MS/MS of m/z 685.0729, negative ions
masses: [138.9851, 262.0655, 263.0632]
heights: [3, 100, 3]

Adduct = [2M-H]-
Formula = C13H14ClN3O4S
Fragments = 262.0655 C12H12N3O2S-
Smiles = Cc1nn(C)c(C)c1NS(=O)(=O)c1ccc(Cl)c(C(=O)O)c1
Instrument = Bruker timsTOF Pro 2
Collision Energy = 60 eV
Ccs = 238.4
